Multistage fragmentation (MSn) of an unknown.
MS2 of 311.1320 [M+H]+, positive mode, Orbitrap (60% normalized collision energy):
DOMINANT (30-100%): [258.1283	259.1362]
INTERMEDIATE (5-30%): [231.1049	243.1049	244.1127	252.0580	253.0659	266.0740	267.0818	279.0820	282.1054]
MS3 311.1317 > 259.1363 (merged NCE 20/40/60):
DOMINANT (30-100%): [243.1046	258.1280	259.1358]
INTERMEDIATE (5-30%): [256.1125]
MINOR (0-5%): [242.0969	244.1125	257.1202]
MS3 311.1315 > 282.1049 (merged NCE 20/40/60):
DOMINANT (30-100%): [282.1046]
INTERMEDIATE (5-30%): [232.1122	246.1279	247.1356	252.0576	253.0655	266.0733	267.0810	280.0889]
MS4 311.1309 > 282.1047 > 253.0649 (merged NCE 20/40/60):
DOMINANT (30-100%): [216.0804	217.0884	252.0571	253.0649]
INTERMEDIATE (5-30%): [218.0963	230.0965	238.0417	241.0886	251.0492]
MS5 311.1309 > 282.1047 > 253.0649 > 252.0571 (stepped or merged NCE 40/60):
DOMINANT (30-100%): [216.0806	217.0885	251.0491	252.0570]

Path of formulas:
C19H20ClN2+ -(ClH3N)-> C19H17N+
C19H20ClN2+ -(CH3N)-> C18H17ClN+ -(C2H5)-> C16H12ClN+ -(H)-> C16H11ClN+
Q: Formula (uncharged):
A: C19H19ClN2
Q: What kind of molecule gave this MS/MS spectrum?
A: Organoheterocyclic compounds / Benzocycloheptapyridines
Q: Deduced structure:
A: Clc1ccc2c(c1)CCc1cccnc1C2=C1CCNCC1
Q: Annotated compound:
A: Desloratadine
